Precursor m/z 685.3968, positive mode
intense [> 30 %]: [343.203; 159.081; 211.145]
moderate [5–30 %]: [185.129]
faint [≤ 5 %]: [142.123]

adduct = [2M+H]+
neutral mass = 342.1943
formula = C20H26N2O3
fragments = 343.203 C20H27N2O3+, 211.145 C11H19N2O2+, 185.129 C9H17N2O2+, 159.081 C11H11O+
smiles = Cc1c(C(C)NC(=O)NC2CCCC3OCCC23)oc2ccccc12
instrument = Bruker timsTOF Pro 2
collision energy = stepped 20/40/60 eV
ccs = 263.1
